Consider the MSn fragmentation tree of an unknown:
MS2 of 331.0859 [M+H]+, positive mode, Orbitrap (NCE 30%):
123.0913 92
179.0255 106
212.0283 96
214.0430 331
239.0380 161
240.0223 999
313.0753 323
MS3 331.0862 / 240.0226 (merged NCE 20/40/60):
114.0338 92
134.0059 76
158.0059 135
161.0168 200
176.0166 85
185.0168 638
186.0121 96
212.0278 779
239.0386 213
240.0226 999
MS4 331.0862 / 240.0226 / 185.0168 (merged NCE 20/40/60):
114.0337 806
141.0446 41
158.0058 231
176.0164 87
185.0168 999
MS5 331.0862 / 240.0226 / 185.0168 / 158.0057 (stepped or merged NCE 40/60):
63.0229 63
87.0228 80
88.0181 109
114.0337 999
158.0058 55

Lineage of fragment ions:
C15H15N4O3S+, minus C3H9NO2 gives C12H6N3OS+, minus C2HNO gives C10H5N2S+, minus CHN gives C9H4NS+
{"formula": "C15H14N4O3S", "smiles": "O=C(NC(CO)CO)c1nccnc1-c1nc2ccccc2s1"}
